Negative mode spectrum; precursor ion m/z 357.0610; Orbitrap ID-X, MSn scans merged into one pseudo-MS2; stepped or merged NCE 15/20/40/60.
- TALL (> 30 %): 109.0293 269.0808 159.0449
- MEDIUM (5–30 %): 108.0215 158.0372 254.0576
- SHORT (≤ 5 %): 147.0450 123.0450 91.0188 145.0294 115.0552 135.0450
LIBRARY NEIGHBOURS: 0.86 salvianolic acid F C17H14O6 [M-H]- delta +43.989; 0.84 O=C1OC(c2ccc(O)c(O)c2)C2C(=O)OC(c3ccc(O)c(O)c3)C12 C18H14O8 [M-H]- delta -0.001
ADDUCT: [M-H]-
FORMULA: C18H14O8
PRECURSOR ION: C18H13O8-
SMILES: O=C(O)C=Cc1ccc(O)c(O)c1C(=Cc1ccc(O)c(O)c1)C(=O)O
